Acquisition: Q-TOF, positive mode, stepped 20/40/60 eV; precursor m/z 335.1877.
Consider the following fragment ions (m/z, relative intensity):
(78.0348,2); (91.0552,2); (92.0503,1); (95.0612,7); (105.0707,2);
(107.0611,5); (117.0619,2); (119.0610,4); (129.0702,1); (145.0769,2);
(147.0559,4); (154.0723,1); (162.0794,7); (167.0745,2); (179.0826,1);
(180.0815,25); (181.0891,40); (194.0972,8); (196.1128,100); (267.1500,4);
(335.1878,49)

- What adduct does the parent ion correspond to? [M+H]+
- What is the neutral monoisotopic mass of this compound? 334.1794
- Empirical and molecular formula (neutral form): C20H22N4O
- RDBE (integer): 12
- Which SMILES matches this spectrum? c1ccn(C(C)C(=O)NC(Cc2ccc(C)cc2)c2ccccn2)n1
